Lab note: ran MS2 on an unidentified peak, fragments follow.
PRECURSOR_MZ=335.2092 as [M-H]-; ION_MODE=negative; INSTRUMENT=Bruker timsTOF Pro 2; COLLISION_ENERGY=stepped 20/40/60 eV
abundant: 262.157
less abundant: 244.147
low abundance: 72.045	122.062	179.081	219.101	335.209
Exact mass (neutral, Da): 336.2161
Interpreted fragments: 262.157 C14H20N3O2-, 244.147 C14H18N3O-
What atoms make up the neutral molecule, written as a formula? C17H28N4O3
Compute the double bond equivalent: 6
Q: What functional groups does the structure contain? amide, alcohol, piperidine, pyrazole
Tentative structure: C(=O)(CC1(O)CCCN(C(=O)c2cn(C)nc2C(C)(C)C)C1)NC
Chemical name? 2-[1-(3-tert-butyl-1-methyl-1H-pyrazole-4-carbonyl)-3-hydroxypiperidin-3-yl]-N-methylacetamide
